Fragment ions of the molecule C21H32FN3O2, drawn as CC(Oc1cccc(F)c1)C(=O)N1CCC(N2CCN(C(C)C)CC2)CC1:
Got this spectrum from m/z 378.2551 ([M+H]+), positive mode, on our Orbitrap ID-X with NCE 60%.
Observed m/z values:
44.050 6 C2H6N+
55.054 10 C4H7+
56.050 22 C3H6N+
68.050 5 C4H6N+
70.065 7 C4H8N+
72.081 6 C4H10N+
82.065 11 C5H8N+
83.073 15 C5H9N+
84.081 58 C5H10N+
87.092 19 C4H11N2+
91.055 6 C7H7+
96.081 3 C6H10N+
98.097 6 C6H12N+
109.045 8 C7H6F+
110.097 6 C7H12N+
111.061 16 C7H8F+
113.040 4 C6H6FO+
119.050 4
129.139 8 C7H17N2+
139.056 100 C8H8FO+
